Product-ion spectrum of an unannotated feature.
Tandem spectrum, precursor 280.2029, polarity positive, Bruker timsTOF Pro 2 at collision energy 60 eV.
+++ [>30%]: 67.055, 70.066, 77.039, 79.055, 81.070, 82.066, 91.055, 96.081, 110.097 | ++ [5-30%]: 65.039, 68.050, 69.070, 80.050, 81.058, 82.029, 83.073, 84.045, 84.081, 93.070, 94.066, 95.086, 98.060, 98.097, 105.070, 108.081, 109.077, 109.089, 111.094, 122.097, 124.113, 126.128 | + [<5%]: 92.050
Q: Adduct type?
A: [M+H]+
Q: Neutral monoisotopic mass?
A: 279.1947
Q: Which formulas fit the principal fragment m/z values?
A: 110.097 C7H12N+, 81.070 C6H9+, 79.055 C6H7+, 70.066 C4H8N+, 67.055 C5H7+
Q: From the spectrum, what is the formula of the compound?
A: C15H25N3O2
Q: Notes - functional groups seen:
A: amide; urea; piperidine
Q: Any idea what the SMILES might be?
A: C1(C2CCCN(C(=O)NCC3(CC(N)=O)CC3)C2)CC1
